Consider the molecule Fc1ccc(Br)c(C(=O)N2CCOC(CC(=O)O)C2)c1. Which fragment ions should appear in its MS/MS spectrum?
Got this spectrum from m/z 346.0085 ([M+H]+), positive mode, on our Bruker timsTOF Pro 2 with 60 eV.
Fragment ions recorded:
over 30%: 200.939, 172.940. 5 to 30%: 94.022. up to 5%: 152.934, 112.032.
